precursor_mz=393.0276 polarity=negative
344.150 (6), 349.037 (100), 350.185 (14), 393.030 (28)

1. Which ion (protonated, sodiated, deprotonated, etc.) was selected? [M-H]-
2. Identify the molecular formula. C17H19BrN2O2S
3. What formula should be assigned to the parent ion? C17H18BrN2O2S-
4. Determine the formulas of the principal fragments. 349.037 C16H18BrN2S-
5. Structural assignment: c1c(Br)cccc1CC1CCCCN1Cc1nc(C(=O)O)cs1
6. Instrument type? Bruker timsTOF Pro 2
7. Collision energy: 20 eV
8. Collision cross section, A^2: 212.1
